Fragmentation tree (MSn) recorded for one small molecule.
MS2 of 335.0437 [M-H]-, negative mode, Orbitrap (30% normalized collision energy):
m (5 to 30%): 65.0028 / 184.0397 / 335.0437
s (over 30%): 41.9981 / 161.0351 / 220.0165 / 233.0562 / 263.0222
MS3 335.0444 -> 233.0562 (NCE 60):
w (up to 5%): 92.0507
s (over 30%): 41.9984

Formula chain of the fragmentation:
C15H12ClN2O5- -(C4H3ClO)-> C11H9N2O4-
What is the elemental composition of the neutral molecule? C15H13ClN2O5. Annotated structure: C(=O)(NCCC(=O)O)c1ccc(NC(=O)c2ccc(Cl)o2)cc1.
